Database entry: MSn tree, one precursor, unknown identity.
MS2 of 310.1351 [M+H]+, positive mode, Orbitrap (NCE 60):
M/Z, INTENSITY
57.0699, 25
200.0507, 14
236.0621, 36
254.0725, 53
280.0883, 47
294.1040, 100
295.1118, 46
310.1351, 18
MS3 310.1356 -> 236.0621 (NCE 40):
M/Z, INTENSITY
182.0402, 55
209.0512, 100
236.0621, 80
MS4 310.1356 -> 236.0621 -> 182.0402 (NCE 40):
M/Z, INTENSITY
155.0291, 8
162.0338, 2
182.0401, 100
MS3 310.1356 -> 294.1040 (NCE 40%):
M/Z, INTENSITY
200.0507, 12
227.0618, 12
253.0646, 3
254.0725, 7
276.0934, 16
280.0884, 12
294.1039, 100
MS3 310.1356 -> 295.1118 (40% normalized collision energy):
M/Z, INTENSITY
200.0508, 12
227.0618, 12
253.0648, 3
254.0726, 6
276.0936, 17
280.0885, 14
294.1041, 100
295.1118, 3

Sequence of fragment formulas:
C18H17FN3O+ -(C4H10O)-> C14H7FN3+ -(C2H2N2)-> C12H5FN+
C18H17FN3O+ -(CH4)-> C17H13FN3O+
C18H17FN3O+ -(CH3)-> C17H14FN3O+
Q: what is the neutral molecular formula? C18H16FN3O
Output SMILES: CC(C)(C)c1nc2c3cc[nH]c(=O)c3c3cc(F)ccc3c2[nH]1
What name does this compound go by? Pyridone 6
